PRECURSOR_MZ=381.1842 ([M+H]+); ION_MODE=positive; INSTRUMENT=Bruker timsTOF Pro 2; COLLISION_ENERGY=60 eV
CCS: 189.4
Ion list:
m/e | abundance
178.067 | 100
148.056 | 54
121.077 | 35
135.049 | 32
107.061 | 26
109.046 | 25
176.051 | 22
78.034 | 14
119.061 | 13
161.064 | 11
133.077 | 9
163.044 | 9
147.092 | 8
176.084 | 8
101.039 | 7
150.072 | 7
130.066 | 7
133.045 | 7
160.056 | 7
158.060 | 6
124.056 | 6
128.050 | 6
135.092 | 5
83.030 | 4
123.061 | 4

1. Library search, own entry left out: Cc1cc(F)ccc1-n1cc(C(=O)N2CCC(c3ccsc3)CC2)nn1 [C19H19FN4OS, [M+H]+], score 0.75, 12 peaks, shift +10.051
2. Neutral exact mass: 380.1761
3. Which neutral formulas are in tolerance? C14H29ClN6O2S (+2.1 ppm), C20H21FN6O (+2.2 ppm), C12H25F5N6S (-3.2 ppm), C18H31F2O2PS (+4.9 ppm), C17H25FN6OS (-6.7 ppm); 78 CHNOPSFCl formulas within 10 ppm
4. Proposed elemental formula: C20H21FN6O
5. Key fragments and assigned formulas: 176.084 C9H10N3O+, 147.092 C9H11N2+, 128.050 C9H6N+, 119.061 C7H7N2+, 109.046 C7H6F+, 78.034 C5H4N+
6. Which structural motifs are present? amide; benzene ring; pyridine; aryl fluoride
7. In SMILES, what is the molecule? Cc1cc(F)ccc1-n1cc(C(=O)N2CCCN(c3ccccn3)CC2)nn1
8. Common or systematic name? 1-[1-(4-fluoro-2-methylphenyl)-1H-1,2,3-triazole-4-carbonyl]-4-(pyridin-2-yl)-1,4-diazepane
